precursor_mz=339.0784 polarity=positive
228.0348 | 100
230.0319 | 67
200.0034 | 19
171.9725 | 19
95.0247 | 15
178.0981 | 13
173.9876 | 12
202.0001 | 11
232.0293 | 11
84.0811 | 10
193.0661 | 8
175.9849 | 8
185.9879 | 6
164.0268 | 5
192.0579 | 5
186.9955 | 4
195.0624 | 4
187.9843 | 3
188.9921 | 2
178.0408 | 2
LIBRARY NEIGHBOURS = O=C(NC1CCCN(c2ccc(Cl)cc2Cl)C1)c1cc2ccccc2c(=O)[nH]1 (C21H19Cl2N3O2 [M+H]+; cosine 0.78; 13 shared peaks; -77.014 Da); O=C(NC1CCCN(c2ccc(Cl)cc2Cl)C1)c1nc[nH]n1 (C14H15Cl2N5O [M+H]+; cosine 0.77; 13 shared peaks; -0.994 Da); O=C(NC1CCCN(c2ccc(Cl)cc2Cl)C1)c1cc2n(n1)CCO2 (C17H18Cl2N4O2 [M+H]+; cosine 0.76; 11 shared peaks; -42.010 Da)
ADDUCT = [M+H]+
CANDIDATE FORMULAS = C18H17ClF2S (+1.1 ppm), C15H16Cl2N4O (+3.0 ppm), C16H16F2N2S2 (-3.5 ppm), C11H19F4O3PS (-5.2 ppm); 114 CHNOPSFCl formulas within 10 ppm
FORMULA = C15H16Cl2N4O
DIAGNOSTIC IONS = 84.0811 = tetrahydropyridinium (piperidine type)
SMILES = O=C(NC1CCCN(c2ccc(Cl)cc2Cl)C1)c1cc[nH]n1
INSTRUMENT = Bruker timsTOF Pro 2
COLLISION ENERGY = 40 eV
CCS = 174.0
